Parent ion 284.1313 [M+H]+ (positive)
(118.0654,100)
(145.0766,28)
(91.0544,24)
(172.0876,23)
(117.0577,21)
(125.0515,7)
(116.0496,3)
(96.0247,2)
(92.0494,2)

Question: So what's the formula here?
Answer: C15H14FN5
Question: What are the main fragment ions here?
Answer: 172.0876 C10H10N3+; 125.0515 C6H6FN2+; 118.0654 C8H8N+; 91.0544 C7H7+
Question: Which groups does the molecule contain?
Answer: benzene ring; pyridine; aryl fluoride
Question: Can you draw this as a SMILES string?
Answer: Cc1cc(CNc2ccc(F)cn2)ccc1-n1cncn1
Question: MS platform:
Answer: Bruker timsTOF Pro 2
Question: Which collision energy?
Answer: 40 eV
Question: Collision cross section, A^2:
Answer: 167.6
